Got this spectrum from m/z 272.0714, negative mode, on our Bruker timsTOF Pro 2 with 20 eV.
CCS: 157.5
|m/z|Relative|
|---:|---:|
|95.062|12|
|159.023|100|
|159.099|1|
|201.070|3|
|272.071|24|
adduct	[M-H]-
neutral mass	273.0783
formula	C10H15N3O4S
fragments	201.070 C8H13N2O2S-; 159.023 C5H7N2O2S-; 95.062 C5H7N2-
smiles	O=C(O)C1CCCN1S(=O)(=O)c1cnn(CC)c1
